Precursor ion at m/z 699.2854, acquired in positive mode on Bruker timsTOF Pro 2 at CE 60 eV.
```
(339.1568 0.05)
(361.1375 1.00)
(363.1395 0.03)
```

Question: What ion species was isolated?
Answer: [2M+Na]+
Question: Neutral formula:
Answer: C14H24F2N2O3S
